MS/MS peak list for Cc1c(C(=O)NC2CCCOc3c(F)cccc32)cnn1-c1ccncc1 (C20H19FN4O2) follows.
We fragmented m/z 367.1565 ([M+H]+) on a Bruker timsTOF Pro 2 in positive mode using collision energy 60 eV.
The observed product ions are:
major (over 30%): 145.0407
moderate (5 to 30%): 79.0427 95.0613 119.0608 121.0407 130.0658 131.0633 158.0722 159.0800 186.0667 203.0936
CCS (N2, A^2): 199.3
